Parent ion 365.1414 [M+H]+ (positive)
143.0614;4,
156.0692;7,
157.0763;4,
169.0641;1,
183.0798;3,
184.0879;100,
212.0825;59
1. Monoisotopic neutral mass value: 364.1336
2. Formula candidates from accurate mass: C20H17FN4O2 (+1.6 ppm), C10H24N2O12 (+3.3 ppm), C19H22ClFN2O2 (-3.5 ppm), C11H25FN2O8S (+7.0 ppm), C18H25N2O2PS (-9.1 ppm); 102 CHNOPSFCl formulas within 10 ppm
3. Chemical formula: C20H17FN4O2
4. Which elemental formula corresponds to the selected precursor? C20H18FN4O2+
5. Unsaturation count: 14
6. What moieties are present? amide, aniline nitrogen, benzene ring, aryl fluoride
7. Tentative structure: Cc1ccc(Nc2cccc(C(=O)N3CCOc4ccc(F)cc43)c2)nn1
8. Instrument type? Bruker timsTOF Pro 2
9. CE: 40 eV
10. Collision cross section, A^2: 182.9
